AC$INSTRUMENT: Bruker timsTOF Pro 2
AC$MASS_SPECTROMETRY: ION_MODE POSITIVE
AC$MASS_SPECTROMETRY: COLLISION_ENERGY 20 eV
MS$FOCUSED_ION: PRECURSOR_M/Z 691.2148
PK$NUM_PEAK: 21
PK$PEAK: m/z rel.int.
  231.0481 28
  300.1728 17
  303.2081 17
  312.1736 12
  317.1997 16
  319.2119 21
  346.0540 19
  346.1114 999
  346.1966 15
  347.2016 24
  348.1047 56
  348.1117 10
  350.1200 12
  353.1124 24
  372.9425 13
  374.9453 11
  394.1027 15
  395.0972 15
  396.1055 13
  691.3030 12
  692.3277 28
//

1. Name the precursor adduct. [2M+H]+
2. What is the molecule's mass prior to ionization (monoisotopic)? 345.1035
3. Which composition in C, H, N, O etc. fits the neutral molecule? C18H19NO4S
4. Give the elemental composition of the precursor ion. C36H39N2O8S2+
5. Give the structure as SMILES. OC(=O)C1CCCN1C(=O)c1cc(-c2ccc(OC)cc2)c(C)s1
